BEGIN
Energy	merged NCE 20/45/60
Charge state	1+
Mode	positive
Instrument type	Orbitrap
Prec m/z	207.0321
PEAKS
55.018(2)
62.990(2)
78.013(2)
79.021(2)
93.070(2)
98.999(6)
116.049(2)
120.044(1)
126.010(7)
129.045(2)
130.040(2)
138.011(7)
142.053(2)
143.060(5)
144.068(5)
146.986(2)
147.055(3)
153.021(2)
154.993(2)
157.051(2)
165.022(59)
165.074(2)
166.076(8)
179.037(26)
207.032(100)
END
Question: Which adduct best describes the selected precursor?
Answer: [M+H-H2O]+
Question: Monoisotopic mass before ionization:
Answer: 224.0353
Question: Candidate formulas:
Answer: C10H9ClN2O2 (+0.6 ppm), C5H6F2N4O4 (-1.4 ppm), C6H10FN2O4P (-3.7 ppm), C5H10Cl2N6 (+4.4 ppm), C7H10ClFN2O3 (-4.5 ppm); 9 CHNOPSFCl formulas within 5 ppm
Question: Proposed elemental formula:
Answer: C10H9ClN2O2
Question: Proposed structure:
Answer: C(Cc1nc2c(Cl)cccc2[nH]1)C(=O)O
